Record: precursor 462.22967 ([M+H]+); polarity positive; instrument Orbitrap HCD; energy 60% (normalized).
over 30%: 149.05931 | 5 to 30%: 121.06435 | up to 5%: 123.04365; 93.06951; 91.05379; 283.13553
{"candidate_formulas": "C26H28FN5O2 (-0.7 ppm), C16H35N3O12 (+0.7 ppm), C17H34ClF2N5O5 (+1.6 ppm); 72 CHNOPSFCl formulas within 5 ppm", "formula": "C26H28FN5O2", "precursor_ion": "C26H29FN5O2+", "fragments": "149.05931 C9H9O2+, 123.04365 C7H7O2+, 121.06435 C8H9O+", "diagnostic_ions": "91.05379 = benzyl/tropylium", "smiles": "Fc1ccccc1N1CCN(c2ncc3c(n2)CCN(Cc2ccc4c(c2)OCCO4)C3)CC1"}
